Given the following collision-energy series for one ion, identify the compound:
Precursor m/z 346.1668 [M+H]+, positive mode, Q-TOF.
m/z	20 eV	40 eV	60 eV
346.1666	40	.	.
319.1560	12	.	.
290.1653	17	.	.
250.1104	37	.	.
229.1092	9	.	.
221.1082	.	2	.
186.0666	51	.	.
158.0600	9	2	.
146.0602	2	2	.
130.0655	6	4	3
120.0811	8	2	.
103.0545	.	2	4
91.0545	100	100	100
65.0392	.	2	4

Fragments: 319.1560 C19H19N4O+, 250.1104 C14H12N5+, 186.0666 C10H8N3O+, 91.0545 C7H7+
Formula: C20H19N5O
Smiles: CC(C)(C#N)c1ccc(NC(=O)c2cn(Cc3ccccc3)nn2)cc1
Name: 1-benzyl-N-[4-(1-cyano-1-methylethyl)phenyl]-1H-1,2,3-triazole-4-carboxamide
